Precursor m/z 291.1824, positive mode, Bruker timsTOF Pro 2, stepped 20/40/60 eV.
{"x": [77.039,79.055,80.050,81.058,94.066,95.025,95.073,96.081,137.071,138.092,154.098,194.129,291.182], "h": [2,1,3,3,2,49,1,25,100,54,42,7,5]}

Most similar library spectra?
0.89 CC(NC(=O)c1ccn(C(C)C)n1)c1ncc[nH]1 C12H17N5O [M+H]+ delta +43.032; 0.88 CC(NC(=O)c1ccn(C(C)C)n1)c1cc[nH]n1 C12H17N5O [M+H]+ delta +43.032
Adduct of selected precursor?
[M+H]+
Write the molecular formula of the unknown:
C15H22N4O2
For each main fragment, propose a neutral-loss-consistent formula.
138.092 C8H12NO+; 137.071 C7H9N2O+; 95.025 C4H3N2O+
Give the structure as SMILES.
Cc1noc(C)c1C(C)(C)NC(=O)c1ccn(C(C)C)n1
